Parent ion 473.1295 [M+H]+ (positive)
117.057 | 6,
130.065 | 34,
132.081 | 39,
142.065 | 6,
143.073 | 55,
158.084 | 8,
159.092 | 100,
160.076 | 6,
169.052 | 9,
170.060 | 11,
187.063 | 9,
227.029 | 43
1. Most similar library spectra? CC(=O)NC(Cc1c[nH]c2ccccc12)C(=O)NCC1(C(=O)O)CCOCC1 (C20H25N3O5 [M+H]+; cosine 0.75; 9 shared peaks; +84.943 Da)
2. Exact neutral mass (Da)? 472.1222
3. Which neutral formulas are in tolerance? C22H18F6N2O3 (+0.1 ppm), C13H30ClFN4O7S2 (-1.3 ppm), C18H20N10O2S2 (+2.1 ppm), C25H26ClFN2S2 (+2.6 ppm), C17H16N10O7 (+4.0 ppm); 200 CHNOPSFCl formulas within 5 ppm
4. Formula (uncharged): C22H18F6N2O3
5. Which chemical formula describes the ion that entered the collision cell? C22H19F6N2O3+
6. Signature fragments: 159.092 = tryptophan immonium, 130.065 = indolylmethyl (quinolinium)
7. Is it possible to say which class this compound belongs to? Amino acids, peptides, and analogues
8. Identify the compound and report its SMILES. C(=O)(OCc1cc(C(F)(F)F)cc(C(F)(F)F)c1)C(Cc1c[nH]c2ccccc12)NC(C)=O
9. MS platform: Orbitrap ID-X
10. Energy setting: 60% (normalized)
